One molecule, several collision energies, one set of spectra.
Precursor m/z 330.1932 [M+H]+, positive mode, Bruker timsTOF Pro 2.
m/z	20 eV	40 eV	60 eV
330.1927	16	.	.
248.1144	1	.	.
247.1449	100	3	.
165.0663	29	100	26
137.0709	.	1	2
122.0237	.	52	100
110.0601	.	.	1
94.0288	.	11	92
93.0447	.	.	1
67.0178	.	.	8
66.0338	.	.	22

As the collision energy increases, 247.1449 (C14H19N2O2+) gives way to 122.0237 (C6H4NO2+) as the dominant ion.
Fragment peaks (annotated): 247.1449 C14H19N2O2+; 165.0663 C8H9N2O2+; 122.0237 C6H4NO2+; 94.0288 C5H4NO+; 66.0338 C4H4N+
Formula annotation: C17H23N5O2
Inferred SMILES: Cc1nncn1CCNC(=O)c1ccnc(OC2CCCCC2)c1
